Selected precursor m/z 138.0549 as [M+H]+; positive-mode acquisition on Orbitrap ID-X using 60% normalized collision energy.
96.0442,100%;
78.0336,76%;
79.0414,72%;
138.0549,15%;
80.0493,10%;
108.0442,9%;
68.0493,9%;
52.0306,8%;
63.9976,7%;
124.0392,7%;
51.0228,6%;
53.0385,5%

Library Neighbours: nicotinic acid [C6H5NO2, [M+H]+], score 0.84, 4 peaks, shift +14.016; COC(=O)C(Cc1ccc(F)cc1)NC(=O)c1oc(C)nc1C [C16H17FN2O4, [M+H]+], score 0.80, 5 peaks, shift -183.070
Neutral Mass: 137.0477
Candidate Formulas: C7H7NO2 (-0.4 ppm)
Formula: C7H7NO2
Np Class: Alkaloids / Nicotinic acid alkaloids
Smiles: COC(=O)c1cccnc1
Name: Methyl nicotinate
